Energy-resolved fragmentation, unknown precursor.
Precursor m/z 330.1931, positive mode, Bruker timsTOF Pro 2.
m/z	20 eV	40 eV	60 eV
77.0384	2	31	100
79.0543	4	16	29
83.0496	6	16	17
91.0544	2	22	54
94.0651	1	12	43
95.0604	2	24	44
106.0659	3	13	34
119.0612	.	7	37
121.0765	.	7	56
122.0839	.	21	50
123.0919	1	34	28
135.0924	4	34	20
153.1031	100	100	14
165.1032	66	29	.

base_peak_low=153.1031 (C8H13N2O+); base_peak_high=77.0384 (C6H5+)
Which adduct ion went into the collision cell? [M+H]+
Peak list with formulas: 165.1032 C9H13N2O+; 153.1031 C8H13N2O+; 135.0924 C8H11N2+; 123.0919 C7H11N2+; 122.0839 C7H10N2+; 121.0765 C7H9N2+; 119.0612 C7H7N2+; 106.0659 C7H8N+
Top-ranked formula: C17H23N5O2
Which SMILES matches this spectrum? C#CCCC1(CCC(=O)NCC2CCOC2c2ccnn2C)N=N1
